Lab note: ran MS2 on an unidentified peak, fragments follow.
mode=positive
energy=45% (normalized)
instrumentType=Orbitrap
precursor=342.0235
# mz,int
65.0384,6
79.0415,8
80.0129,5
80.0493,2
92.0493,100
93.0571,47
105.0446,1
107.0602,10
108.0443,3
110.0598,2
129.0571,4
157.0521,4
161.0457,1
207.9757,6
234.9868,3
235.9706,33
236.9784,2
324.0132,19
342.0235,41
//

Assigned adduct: [M+H]+. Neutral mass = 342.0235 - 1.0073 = 341.0162 Da.
The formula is C16H12BrN3O (-0.4 ppm, RDBE 12).
With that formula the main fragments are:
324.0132 C16H11BrN3+, loss of water (H2O)
93.0571 C6H7N+, loss of C10H6BrN2O
92.0493 C6H6N+, loss of C10H7BrN2O
80.0129 C4H2NO+, loss of C12H11BrN2
79.0415 C5H5N+, loss of C11H8BrN2O
Substructure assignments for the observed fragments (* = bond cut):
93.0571 *Cc1cccnc1
92.0493 *Cc1cccnc1
79.0415 *c1cccnc1
These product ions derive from n1(Cc2cccnc2)nc(-c2cccc(Br)c2)ccc1=O, molecular formula C16H12BrN3O.
